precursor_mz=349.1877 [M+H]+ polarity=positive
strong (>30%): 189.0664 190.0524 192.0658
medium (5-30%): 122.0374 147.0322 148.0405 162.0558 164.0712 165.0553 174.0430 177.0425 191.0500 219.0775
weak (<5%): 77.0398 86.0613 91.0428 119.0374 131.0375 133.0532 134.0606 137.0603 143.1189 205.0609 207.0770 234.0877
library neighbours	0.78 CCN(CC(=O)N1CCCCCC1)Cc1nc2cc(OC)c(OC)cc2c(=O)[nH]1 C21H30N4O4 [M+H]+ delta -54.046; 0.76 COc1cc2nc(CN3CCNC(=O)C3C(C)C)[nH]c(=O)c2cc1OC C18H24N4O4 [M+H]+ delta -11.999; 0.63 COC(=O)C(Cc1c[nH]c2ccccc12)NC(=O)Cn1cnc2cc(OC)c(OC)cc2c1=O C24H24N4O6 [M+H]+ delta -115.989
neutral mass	348.1798
formula	C17H24N4O4
precursor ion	C17H25N4O4+
rdbe	8
smiles	CCNC(=O)CN(CC)Cc1nc2cc(OC)c(OC)cc2c(=O)[nH]1
instrument	Bruker timsTOF Pro 2
collision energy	60 eV
ccs	184.9
